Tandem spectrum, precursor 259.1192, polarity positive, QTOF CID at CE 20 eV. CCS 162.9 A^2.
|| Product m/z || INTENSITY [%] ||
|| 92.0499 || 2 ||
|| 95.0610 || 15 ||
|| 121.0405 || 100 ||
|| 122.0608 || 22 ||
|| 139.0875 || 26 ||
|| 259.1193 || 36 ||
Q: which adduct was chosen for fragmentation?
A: [M+H]+
Q: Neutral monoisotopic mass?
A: 258.1117
Q: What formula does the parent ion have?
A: C13H15N4O2+
Q: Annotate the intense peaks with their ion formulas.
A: 139.0875 C7H11N2O+; 122.0608 C7H8NO+; 121.0405 C6H5N2O+
Q: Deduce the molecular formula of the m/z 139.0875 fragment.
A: C7H11N2O+
Q: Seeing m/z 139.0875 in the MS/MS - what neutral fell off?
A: C6H4N2O
Q: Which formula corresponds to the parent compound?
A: C13H14N4O2
Q: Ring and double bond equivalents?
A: 9
Q: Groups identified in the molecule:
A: methoxy; urea; pyridine
Q: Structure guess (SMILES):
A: COc1ncccc1CNC(=O)Nc1cccnc1
